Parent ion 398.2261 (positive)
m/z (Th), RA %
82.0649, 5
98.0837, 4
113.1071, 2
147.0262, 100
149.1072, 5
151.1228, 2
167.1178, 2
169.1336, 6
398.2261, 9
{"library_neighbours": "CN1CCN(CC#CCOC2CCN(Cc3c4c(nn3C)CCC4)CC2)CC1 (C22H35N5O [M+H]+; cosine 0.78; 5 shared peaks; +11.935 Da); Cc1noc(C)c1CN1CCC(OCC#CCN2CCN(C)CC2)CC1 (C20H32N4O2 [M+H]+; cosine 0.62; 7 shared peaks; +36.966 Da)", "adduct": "[M+H]+", "candidate_formulas": "C23H31N3OS (+0.1 ppm), C10H27F4N9O3 (+3.8 ppm), C20H29F6N (-4.0 ppm), C24H32NO2P (+4.4 ppm); 29 CHNOPSFCl formulas within 5 ppm", "formula": "C23H31N3OS", "groups": "tertiary amine, benzene ring, piperidine, piperazine, thiophene, alkyne", "smiles": "CN1CCN(CC#CCOC2CCN(Cc3csc4ccccc34)CC2)CC1", "instrument": "Orbitrap ID-X", "collision_energy": "NCE 30"}
